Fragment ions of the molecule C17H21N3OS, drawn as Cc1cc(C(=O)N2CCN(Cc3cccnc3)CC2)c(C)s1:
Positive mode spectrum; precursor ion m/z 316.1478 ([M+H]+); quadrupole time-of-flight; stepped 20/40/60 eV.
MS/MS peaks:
(67.0543, 3)(C5H7+) (77.0386, 5)(C6H5+) (78.0459, 3) (94.0653, 6)(C6H8N+) (111.0266, 13)(C6H7S+) (139.0218, 100)(C7H7OS+)
(141.0182, 6) (316.1483, 5)(C17H22N3OS+)
Collision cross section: 180.6
